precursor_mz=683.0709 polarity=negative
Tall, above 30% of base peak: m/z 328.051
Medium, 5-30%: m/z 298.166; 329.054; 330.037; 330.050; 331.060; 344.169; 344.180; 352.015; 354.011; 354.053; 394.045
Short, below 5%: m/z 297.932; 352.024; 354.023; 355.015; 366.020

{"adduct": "[2M-H]-", "formula": "C14H16BrFN2O2", "instrument": "Bruker timsTOF Pro 2", "collision_energy": "20 eV", "ccs": "245.1"}
